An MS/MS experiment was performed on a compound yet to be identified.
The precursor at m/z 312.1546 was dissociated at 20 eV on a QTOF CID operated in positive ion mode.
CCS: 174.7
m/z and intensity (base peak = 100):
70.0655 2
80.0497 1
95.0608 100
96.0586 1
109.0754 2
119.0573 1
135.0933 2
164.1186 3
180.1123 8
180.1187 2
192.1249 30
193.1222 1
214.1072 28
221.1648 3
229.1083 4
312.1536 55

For [M+Na]+ the neutral molecule weighs 312.1546 - 22.9892 = 289.1654.
Formula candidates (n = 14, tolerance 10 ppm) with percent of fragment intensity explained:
C13H19N7O +0.9 ppm, 99%
C10H20FN7O2 -3.0 ppm, 70%
C11H24N5O2P -4.8 ppm, 69%
C12H24ClN5O -5.4 ppm, 66%
C12H23N3O5 +5.6 ppm, 96%
Formula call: C13H19N7O | +0.9 ppm | RDBE 8
Key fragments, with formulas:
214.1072 C9H13N5Na+, loss of C4H6N2O
192.1249 C9H14N5+, loss of C4H5N2NaO
180.1123 C9H14N3O+, loss of C4H5N4Na
164.1186 C9H14N3+, loss of C4H5N4NaO
95.0608 C5H7N2+, loss of C8H12N5NaO
The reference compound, CCc1nc(C2CCCN2Cc2nnnn2C2CC2)no1, has the formula C13H19N7O.
